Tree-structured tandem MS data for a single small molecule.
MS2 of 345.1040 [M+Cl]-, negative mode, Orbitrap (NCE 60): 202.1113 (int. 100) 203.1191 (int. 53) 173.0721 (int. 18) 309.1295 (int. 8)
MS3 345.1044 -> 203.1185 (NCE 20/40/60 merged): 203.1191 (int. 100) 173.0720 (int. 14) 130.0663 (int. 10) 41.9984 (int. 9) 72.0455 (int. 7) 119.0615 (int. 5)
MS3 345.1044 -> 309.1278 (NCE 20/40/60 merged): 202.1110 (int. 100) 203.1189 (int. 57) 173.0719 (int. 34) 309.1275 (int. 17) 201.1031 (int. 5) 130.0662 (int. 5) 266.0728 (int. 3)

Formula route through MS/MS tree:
C15H22ClN2O3S- -(C3H7ClO2S)-> C12H15N2O-
C15H22ClN2O3S- -(ClH)-> C15H21N2O3S-
Determine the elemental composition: C15H22N2O3S
Structure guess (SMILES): CCC(=O)N1CCCc2cc(NS(=O)(=O)C(C)C)ccc21
